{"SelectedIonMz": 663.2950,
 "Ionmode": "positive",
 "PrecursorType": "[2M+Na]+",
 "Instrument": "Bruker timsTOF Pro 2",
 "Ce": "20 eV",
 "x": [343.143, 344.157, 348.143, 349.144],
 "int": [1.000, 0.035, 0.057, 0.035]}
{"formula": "C17H21FN2O3", "precursor_ion": "C34H42F2N4NaO6+", "fragments": "343.143 C17H21FN2NaO3+"}
